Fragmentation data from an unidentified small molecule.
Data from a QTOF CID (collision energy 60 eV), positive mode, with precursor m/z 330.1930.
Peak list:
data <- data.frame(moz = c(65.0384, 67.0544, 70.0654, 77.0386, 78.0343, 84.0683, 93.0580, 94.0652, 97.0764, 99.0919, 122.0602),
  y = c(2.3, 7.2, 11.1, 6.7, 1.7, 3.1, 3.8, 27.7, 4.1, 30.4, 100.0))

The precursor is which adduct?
[M+H]+
Which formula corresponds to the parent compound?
C17H23N5O2
Best-matching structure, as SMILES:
Cc1cc(C)c(C(=O)N2CCN(C)C(c3nc(C4CC4)no3)C2)[nH]1
